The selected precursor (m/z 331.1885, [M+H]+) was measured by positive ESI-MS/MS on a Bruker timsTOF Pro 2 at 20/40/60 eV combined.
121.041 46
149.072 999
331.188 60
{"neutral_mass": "330.1804", "formula": "C16H22N6O2", "fragments": "149.072 C8H9N2O+; 121.041 C6H5N2O+", "groups": "amide, alcohol, piperidine, pyrazole", "smiles": "O=C(c1cnn2c1CCCC2)N1CCCC(O)(Cn2ccnn2)C1"}
